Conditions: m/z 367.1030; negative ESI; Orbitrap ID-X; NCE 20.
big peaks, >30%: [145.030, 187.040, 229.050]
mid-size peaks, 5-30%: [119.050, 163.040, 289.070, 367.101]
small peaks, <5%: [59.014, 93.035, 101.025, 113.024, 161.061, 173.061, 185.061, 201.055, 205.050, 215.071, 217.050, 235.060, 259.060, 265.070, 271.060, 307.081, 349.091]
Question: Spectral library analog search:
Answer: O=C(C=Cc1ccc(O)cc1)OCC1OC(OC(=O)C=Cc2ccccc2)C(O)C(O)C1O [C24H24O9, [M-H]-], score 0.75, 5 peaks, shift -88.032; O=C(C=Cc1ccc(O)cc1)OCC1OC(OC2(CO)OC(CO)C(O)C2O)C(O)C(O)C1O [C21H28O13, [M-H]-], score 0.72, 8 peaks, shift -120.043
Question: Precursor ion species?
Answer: [M-H]-
Question: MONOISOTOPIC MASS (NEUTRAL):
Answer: 368.1107
Question: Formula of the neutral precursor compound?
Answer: C17H20O9
Question: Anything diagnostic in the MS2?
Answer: 163.040 = coumarate, 113.024 = hexuronic-acid or hexose ring fragment
Question: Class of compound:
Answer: Hydroxycinnamic acids and derivatives
Question: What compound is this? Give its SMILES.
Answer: CC(=O)OC1C(O)C(CO)OC(O)C1OC(=O)C=Cc1ccc(O)cc1
